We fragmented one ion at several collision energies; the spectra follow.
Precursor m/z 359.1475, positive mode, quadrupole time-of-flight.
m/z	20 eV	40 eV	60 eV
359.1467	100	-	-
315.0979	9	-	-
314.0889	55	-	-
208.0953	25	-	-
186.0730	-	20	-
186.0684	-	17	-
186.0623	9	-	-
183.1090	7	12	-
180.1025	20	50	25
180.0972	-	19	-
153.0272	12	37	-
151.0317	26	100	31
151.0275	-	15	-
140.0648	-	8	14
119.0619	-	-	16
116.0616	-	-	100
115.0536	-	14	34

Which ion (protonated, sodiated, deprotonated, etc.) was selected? [M+Na]+
Identify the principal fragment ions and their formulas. 314.0889 C17H13N3NaO2+, 186.0684 C10H8N3O+, 151.0275 C8H4N2Na+, 119.0619 C7H7N2+
Best-fit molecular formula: C19H20N4O2
Candidate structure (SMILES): Cc1cccc(-c2noc(CNc3ccccc3C(=O)N(C)C)n2)c1
